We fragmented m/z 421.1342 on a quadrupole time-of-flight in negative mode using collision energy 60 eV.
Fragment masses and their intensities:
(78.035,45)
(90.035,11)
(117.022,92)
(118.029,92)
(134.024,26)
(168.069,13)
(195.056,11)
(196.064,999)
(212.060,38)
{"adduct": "[M-H]-", "formula": "C22H22N4O3S", "smiles": "c1cnccc1C(=O)Nc1ccc(S(=O)(=O)N2CCN(c3ccccc3)CC2)cc1"}
